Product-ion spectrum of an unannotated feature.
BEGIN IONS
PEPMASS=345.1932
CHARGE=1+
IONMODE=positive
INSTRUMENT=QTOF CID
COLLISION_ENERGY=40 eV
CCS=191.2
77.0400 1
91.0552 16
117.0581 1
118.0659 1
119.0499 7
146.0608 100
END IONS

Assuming [M+H]+, subtracting the adduct gives 345.1932 - 1.0073 = 344.1859 Da for the neutral.
Taking C18H24N4O3 from the 41 candidates at 10 ppm (+3.1 ppm error, RDBE 9).
What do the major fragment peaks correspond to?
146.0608 C9H8NO+, loss of C9H17N3O2
119.0499 C8H7O+, loss of C10H18N4O2
91.0552 C7H7+, loss of C11H18N4O3; benzyl/tropylium
It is 5-{[(3aR,7aS)-1-(2-methoxyethyl)-2-oxo-octahydro-1H-imidazo[4,5-c]pyridin-5-yl]methyl}-2-methoxybenzonitrile, C18H24N4O3; SMILES string COCCN1C(=O)NC2CN(Cc3ccc(OC)c(C#N)c3)CCC21.
